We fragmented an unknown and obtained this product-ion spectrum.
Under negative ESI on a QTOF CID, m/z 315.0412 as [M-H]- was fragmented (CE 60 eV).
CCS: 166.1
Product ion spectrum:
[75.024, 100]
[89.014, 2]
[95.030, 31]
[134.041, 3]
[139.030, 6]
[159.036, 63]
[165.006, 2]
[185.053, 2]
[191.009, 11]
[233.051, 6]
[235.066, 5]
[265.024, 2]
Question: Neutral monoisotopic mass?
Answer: 316.0482
Question: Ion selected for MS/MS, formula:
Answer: C16H9F2N2OS-
Question: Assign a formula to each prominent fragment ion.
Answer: 95.030 C6H4F-, 75.024 C6H3-
Question: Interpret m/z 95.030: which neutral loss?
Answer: C10H5FN2OS
Question: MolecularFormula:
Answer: C16H10F2N2OS
Question: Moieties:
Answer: amide, benzene ring, thiazole, aryl fluoride
Question: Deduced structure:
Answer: O=C(Nc1scnc1-c1ccc(F)cc1)c1ccccc1F
